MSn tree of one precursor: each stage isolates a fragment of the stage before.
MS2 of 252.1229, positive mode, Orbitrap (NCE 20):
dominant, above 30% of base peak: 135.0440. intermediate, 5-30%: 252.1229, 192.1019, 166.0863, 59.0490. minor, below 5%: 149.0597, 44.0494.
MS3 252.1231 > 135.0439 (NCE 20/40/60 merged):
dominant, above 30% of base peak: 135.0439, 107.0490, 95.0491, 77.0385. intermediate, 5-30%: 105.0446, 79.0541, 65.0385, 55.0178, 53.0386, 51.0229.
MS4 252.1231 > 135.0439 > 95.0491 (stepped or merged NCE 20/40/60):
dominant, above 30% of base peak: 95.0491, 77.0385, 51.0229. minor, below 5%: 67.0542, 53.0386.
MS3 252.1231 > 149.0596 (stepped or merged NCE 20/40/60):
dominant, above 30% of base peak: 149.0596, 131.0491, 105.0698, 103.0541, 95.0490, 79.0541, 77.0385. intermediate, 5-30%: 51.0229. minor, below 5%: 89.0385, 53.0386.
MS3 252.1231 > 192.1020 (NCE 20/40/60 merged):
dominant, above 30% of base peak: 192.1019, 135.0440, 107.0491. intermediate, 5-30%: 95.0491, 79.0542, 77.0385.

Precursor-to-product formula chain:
C13H18NO4+ -(C5H11NO2)-> C8H7O2+ -(C2O)-> C6H7O+
C13H18NO4+ -(C4H9NO2)-> C9H9O2+
C13H18NO4+ -(C2H4O2)-> C11H14NO2+
Q: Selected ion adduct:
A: [M+H]+
Q: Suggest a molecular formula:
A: C13H17NO4
Q: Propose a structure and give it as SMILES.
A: COC(C)C(=O)N(C)Cc1ccc(C(=O)O)cc1
